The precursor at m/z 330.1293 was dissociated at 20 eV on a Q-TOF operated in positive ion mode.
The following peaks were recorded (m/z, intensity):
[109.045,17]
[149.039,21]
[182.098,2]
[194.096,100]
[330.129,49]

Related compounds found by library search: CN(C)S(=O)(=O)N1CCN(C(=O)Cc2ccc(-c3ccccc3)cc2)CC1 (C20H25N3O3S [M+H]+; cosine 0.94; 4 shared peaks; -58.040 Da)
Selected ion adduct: [M+H]+
So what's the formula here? C14H20FN3O3S
What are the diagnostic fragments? 109.045 = fluorobenzyl
Give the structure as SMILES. CN(C)S(=O)(=O)N1CCN(C(=O)Cc2ccccc2F)CC1
